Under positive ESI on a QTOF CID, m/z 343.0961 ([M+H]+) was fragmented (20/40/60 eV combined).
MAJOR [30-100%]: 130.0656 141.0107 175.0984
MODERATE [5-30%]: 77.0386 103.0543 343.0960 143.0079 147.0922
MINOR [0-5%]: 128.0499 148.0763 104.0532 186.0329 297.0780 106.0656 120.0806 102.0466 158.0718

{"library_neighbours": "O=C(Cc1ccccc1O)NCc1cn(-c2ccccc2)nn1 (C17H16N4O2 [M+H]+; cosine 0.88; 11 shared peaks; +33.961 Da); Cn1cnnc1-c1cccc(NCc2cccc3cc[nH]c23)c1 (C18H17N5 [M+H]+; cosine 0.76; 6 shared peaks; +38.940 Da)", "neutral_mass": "342.0884", "formula": "C17H15ClN4O2", "precursor_ion": "C17H16ClN4O2+", "fragments": "175.0984 C9H11N4+; 148.0763 C9H10NO+; 141.0107 C7H6ClO+; 77.0386 C6H5+", "smiles": "O=C(Cc1ccc(O)cc1Cl)NCc1cn(-c2ccccc2)nn1"}
